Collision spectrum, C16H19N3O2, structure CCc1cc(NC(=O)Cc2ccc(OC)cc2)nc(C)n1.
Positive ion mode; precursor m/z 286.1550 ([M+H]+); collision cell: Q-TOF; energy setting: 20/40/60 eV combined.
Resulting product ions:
Mass, Relative, annotation
97.077, 6, 
121.067, 11, C8H9O+
123.080, 9, C8H11O+
138.103, 100, C7H12N3+
139.100, 9, 
286.155, 22, C16H20N3O2+
